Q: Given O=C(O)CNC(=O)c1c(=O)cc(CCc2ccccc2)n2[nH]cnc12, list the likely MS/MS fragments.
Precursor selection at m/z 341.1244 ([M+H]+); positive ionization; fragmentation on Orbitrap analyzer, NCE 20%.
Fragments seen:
m/z 76.0392 / 6 | 284.1036 / 100 | 295.1195 / 52 | 341.1247 / 74
